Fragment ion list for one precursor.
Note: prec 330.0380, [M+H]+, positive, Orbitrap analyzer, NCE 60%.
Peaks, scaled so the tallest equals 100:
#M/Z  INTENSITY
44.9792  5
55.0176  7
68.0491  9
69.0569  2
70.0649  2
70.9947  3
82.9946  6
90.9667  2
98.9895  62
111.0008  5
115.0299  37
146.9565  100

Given [M+H]+, one obtains M = 330.0380 - 1.0073 = 329.0307 Da.
Even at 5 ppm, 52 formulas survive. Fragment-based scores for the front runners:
C12H12FN3O3S2 +0.9 ppm, 100%
C11H14ClF2NO4S +2.2 ppm, 84%
C9H13F2N3O4S2 -2.5 ppm, 100%
C10H14F2NO5PS +2.7 ppm, 84%
In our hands C12H12FN3O3S2 and C9H13F2N3O4S2 covered the product ions equally; we went with C12H12FN3O3S2 (+0.9 ppm, RDBE 8).
Fragment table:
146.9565 C4H3O2S2+, loss of C8H10FN3O
115.0299 C4H4FN2O+, loss of C8H9NO2S2
82.9946 C4H3S+, loss of C8H10FN3O3S
68.0491 C4H6N+, loss of C8H7FN2O3S2
55.0176 C3H3O+, loss of C9H10FN3O2S2
Fragment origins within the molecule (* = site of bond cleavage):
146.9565 *S(=O)(=O)c1cccs1
115.0299 *Oc1ncc(F)cn1
82.9946 *c1cccs1
68.0491 *C1CCN(*)C1
Pretty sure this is O=S(=O)(c1cccs1)N1CCC(Oc2ncc(F)cn2)C1 - formula checks out as C12H12FN3O3S2.
